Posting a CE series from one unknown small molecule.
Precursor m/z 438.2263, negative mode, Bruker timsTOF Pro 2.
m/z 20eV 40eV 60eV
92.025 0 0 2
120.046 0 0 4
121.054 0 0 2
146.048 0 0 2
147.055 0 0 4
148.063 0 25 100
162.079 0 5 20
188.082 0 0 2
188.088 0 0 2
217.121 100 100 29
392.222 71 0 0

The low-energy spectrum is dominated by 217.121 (C10H13N6-), the high-energy spectrum by 148.063 (C6H6N5-).
adduct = [M+HCOO]-
fragments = 392.222 C21H26N7O-; 217.121 C10H13N6-; 162.079 C7H8N5-; 148.063 C6H6N5-
formula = C21H27N7O
smiles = Cc1cc(C)cc(C(C)NC(=O)N2CCN(c3ncnc4c3cnn4C)CC2)c1
